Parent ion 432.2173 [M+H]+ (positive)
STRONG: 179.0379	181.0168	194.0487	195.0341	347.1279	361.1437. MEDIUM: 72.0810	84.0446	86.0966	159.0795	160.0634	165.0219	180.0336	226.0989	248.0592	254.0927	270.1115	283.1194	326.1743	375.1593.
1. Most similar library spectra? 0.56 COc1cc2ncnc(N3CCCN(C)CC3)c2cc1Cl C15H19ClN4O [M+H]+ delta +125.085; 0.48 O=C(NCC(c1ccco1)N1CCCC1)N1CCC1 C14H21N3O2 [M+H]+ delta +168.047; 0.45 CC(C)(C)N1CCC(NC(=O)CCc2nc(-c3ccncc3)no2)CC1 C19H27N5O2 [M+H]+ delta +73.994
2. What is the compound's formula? C22H30ClN5O2
3. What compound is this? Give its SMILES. CC(C)CN1CC(c2nc(-c3ccc(N4CCCN(C)CC4)c(Cl)c3)no2)CC1=O
4. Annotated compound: 4-{3-[3-chloro-4-(4-methyl-1,4-diazepan-1-yl)phenyl]-1,2,4-oxadiazol-5-yl}-1-(2-methylpropyl)pyrrolidin-2-one
5. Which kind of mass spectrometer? Bruker timsTOF Pro 2
6. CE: 60 eV
7. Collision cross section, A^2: 219.1
